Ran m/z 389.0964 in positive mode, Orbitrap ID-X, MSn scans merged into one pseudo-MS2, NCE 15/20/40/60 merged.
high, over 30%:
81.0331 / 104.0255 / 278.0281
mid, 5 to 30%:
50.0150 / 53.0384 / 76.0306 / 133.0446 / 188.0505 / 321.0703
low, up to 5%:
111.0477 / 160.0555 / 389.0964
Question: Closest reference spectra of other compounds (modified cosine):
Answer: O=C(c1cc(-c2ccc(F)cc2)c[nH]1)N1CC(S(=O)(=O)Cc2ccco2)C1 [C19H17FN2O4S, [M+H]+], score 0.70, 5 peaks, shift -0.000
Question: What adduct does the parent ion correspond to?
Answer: [M+H]+
Question: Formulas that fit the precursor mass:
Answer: C19H17FN2O4S (-0.5 ppm), C11H21FN4O6S2 (+1.2 ppm), C13H18FN6O3PS (+2.2 ppm), C12H14F2N8O3S (+3.5 ppm), C13H20Cl2F6N2 (-4.3 ppm); 97 CHNOPSFCl formulas within 5 ppm
Question: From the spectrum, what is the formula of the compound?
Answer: C19H17FN2O4S
Question: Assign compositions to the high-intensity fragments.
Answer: 278.0281 C13H9FNO3S+; 104.0255 C7H4O+; 81.0331 C5H5O+; 76.0306 C6H4+; 53.0384 C4H5+
Question: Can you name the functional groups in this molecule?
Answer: amide; aniline nitrogen; sulfonamide; benzene ring; furan; aryl fluoride
Question: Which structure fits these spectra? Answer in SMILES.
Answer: CN(Cc1ccco1)C(=O)c1cccc(S(=O)(=O)Nc2ccccc2F)c1
